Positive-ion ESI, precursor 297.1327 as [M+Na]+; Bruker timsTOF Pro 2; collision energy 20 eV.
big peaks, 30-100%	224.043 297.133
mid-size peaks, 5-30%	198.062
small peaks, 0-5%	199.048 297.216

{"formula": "C14H18N4O2", "fragments": "224.043 C10H7N3NaO2+; 198.062 C9H9N3NaO+", "groups": "amide, imide, aniline nitrogen, nitrile, urea, benzene ring", "smiles": "CC(C)CNC(=O)NC(=O)CNc1ccccc1C#N"}
